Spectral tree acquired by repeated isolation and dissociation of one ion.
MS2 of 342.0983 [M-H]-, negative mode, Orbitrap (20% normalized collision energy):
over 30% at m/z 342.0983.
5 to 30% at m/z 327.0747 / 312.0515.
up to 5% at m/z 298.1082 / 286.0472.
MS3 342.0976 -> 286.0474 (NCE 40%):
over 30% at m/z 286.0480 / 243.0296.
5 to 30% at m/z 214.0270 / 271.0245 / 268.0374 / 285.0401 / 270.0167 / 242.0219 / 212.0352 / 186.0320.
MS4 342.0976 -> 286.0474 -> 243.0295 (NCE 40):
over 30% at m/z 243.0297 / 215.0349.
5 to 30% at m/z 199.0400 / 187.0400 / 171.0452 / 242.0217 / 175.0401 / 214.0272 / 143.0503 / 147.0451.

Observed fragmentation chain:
C18H16NO6- -(C3H6N)-> C15H10O6- -(C2H3O)-> C13H7O5-
Q: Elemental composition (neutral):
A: C18H17NO6
Q: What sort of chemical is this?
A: Benzene and substituted derivatives
Q: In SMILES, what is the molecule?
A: CC(N)=C1C(=O)C=C2Oc3c(C(C)=O)c(O)c(C)c(O)c3C2(C)C1=O
Q: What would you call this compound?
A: Usenamine A
